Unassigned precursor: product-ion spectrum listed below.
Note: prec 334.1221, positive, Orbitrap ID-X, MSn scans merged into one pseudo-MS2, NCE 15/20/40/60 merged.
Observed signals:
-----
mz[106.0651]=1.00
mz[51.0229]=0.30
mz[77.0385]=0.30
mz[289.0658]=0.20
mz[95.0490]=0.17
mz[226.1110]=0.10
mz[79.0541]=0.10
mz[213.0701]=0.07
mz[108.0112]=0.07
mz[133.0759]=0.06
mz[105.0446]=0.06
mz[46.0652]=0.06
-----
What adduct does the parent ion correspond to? [M+H]+
Formula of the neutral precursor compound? C16H19N3O3S
Moieties: amide, aniline nitrogen, sulfonamide, benzene ring
Give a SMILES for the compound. CN(C)S(=O)(=O)N(CC(=O)Nc1ccccc1)c1ccccc1
